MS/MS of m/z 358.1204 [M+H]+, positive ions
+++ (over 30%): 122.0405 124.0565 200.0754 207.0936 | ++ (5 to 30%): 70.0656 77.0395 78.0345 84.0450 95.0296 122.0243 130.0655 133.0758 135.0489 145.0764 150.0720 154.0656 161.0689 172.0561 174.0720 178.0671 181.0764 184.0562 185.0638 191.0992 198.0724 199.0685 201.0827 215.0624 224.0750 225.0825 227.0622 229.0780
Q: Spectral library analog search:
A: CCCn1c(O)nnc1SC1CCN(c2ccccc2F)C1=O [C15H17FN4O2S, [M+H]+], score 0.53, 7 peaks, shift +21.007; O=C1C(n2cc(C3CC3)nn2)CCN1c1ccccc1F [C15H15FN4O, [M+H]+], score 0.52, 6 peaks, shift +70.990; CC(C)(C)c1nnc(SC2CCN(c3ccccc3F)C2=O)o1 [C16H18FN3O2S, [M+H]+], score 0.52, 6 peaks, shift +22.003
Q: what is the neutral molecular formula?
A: C18H16FN3O4
Q: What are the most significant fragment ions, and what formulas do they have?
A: 207.0936 C11H12FN2O+; 124.0565 C7H7FN+; 122.0405 C7H5FN+
Q: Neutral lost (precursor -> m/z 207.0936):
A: C7H5NO3
Q: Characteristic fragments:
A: 70.0656 = pyrrolinium (proline/pyrrolidine immonium)
Q: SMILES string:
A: CN(C(=O)c1ccc(C(=O)O)nc1)C1CCN(c2ccccc2F)C1=O
Q: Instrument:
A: Bruker timsTOF Pro 2
Q: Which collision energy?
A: 60 eV
Q: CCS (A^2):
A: 182.7
